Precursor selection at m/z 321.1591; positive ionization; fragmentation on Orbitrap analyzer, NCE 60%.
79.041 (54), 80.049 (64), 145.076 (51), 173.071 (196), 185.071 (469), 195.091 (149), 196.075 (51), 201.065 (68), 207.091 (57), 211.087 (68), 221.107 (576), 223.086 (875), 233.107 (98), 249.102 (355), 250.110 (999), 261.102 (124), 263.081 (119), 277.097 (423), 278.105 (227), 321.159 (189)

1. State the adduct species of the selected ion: [M+H]+
2. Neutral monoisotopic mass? 320.1525
3. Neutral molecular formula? C20H20N2O2
4. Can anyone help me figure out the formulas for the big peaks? 278.105 C17H14N2O2+; 277.097 C17H13N2O2+; 250.110 C16H14N2O+; 249.102 C16H13N2O+; 223.086 C14H11N2O+; 221.107 C15H13N2+; 185.071 C11H9N2O+; 173.071 C10H9N2O+
5. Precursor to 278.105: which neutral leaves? C3H7
6. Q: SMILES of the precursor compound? CCCCc1c(O)cc(-c2ccncc2)n(-c2ccccc2)c1=O
7. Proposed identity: 3-butyl-1-phenyl-4-hydroxy-2(1H)-4',6-bipyridin-2-one
